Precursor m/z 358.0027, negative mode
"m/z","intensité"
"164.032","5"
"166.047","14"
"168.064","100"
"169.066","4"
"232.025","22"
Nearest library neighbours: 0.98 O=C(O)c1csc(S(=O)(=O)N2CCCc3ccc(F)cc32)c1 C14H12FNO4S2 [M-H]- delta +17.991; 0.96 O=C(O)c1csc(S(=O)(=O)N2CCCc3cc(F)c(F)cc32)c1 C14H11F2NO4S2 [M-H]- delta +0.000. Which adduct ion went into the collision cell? [M-H]-. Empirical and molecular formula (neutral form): C14H11F2NO4S2. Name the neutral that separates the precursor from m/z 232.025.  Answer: C5H2O2S. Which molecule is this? 5-[(5,7-difluoro-1,2,3,4-tetrahydroquinolin-1-yl)sulfonyl]thiophene-3-carboxylic acid. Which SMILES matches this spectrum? O=C(O)c1csc(S(=O)(=O)N2CCCc3c(F)cc(F)cc32)c1. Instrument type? Bruker timsTOF Pro 2. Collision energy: stepped 20/40/60 eV. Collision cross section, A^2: 183.2.
